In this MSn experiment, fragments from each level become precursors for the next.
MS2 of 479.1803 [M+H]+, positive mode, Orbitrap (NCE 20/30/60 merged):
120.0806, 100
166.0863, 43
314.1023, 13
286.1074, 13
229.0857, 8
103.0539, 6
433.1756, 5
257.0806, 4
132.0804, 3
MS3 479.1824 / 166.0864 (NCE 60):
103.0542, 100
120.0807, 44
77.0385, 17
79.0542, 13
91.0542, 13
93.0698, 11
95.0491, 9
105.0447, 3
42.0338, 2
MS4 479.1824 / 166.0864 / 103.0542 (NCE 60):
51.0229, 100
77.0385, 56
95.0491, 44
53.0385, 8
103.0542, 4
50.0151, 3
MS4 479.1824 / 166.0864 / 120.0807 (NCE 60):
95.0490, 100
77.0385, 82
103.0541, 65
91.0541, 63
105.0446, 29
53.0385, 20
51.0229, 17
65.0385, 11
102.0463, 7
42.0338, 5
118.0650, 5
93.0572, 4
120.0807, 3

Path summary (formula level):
C26H27N2O7+, minus C17H15NO5 gives C9H12NO2+, minus CH5NO2 gives C8H7+
C26H27N2O7+, minus C17H15NO5 gives C9H12NO2+, minus CH2O2 gives C8H10N+
- Molecular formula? C26H26N2O7
- Any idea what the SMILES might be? O=C(COc1ccc2c3c(c(=O)oc2c1)CCCC3)NCC(=O)NC(Cc1ccccc1)C(=O)O
- Identify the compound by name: EiM07-17378
